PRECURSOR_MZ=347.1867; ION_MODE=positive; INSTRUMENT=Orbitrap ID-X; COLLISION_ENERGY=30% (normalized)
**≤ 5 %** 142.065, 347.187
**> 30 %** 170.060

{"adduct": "[M+H]+", "neutral_mass": "346.1794", "candidate_formulas": "C21H22N4O (+0.2 ppm), C18H31FOS2 (-1.8 ppm), C14H28F2O7 (-2.6 ppm); 23 CHNOPSFCl formulas within 5 ppm", "formula": "C21H22N4O", "smiles": "n1(C2CC3CCC(C2)N3C(=O)c2ccc(-n3cccc3)cc2)cccn1"}
